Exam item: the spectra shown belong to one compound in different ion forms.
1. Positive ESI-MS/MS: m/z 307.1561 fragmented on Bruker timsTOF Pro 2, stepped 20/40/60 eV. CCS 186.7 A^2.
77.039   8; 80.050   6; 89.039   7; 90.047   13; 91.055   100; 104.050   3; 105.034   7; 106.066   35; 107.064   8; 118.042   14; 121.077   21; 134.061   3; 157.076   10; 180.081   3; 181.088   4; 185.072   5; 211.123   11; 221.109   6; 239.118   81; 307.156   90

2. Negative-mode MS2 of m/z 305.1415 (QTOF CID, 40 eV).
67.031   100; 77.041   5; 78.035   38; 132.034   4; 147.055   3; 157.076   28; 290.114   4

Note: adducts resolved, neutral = 306.1488 from 307.1561 as [M+H]+, 306.1488 from 305.1415 as [M-H]-.
Formula	C18H18N4O
Fragments	from the [M-H]- precursor, 157.076 C10H9N2-, 132.034 C7H4N2O-, 78.035 C5H4N-, 77.041 C6H5-, 67.031 C3H3N2-
Smiles	CC(NC(=O)c1ccc(Cn2cccn2)cc1)c1ccncc1
